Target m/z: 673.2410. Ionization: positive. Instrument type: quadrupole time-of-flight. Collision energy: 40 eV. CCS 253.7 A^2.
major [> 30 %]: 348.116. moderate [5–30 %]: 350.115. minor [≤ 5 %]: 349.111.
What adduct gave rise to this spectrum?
[2M+Na]+
Determine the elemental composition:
C15H20FN3O2S
Calculate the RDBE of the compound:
7
